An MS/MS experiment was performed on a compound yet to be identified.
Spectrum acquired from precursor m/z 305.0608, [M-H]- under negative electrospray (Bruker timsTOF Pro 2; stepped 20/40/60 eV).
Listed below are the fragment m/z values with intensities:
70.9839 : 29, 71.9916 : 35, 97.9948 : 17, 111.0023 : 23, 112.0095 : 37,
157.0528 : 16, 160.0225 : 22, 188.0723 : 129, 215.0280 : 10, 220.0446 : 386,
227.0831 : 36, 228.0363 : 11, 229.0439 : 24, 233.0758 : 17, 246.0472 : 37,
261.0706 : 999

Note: [M-H]- assumed; M = 305.0608 + 1.0073 = 306.0681 Da.
The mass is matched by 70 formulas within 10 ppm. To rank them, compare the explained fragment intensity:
C14H14N2O4S +2.1 ppm, 97%
C7H20ClN4O3PS -0.5 ppm, 96%
C9H15ClN6O2S +4.9 ppm, 96%
Result: C14H14N2O4S (+2.1 ppm, RDBE 9). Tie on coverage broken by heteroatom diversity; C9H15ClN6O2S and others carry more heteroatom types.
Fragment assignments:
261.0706 C13H13N2O2S-, loss of carbon dioxide (CO2)
246.0472 C12H10N2O2S-, loss of C2H3O2
Spectrum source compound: COCc1cccc(C(=O)NCc2nc(C(=O)O)cs2)c1, C14H14N2O4S.
A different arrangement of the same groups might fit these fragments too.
